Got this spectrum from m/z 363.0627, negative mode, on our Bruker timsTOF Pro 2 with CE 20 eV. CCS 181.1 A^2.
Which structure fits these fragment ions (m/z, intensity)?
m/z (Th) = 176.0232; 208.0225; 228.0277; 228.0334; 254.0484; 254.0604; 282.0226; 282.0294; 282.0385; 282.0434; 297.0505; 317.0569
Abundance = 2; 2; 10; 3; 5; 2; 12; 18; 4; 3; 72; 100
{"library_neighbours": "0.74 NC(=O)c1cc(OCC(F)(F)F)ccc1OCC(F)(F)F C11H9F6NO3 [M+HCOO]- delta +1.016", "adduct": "[M+HCOO]-", "candidate_formulas": "C16H12F2N2OS (+2.1 ppm), C8H17ClFN4O4P (-4.7 ppm), C16H15FN2S2 (-4.9 ppm), C13H19ClN2OS2 (+5.5 ppm), C16H7FN6O (-6.4 ppm); 81 CHNOPSFCl formulas within 10 ppm", "formula": "C16H12F2N2OS", "fragments": "317.0569 C16H11F2N2OS-, 297.0505 C16H10FN2OS-, 282.0385 C16H9FNOS-", "smiles": "CC(NC(=O)c1ccc2ncsc2c1)c1cccc(F)c1F", "name": "N-[1-(2,3-difluorophenyl)ethyl]-1,3-benzothiazole-6-carboxamide"}
